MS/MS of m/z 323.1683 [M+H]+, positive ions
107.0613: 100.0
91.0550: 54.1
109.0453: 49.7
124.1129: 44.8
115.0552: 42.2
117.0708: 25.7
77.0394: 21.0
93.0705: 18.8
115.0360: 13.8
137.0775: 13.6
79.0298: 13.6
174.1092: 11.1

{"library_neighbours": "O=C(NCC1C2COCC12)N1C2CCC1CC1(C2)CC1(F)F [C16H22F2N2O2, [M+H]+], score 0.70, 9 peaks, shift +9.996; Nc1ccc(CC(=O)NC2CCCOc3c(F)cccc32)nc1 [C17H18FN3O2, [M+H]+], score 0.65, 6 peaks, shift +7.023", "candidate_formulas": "C18H24ClFN2 (-0.6 ppm), C16H20F2N4O (+1.6 ppm), C14H25F2N2O2P (-3.6 ppm), C15H25ClF2N2O (-4.1 ppm); 31 CHNOPSFCl formulas within 10 ppm", "formula": "C16H20F2N4O", "smiles": "O=C(NCCc1cnccn1)N1C2CCC1CC1(C2)CC1(F)F", "instrument": "Bruker timsTOF Pro 2", "collision_energy": "60 eV", "ccs": "169.7"}
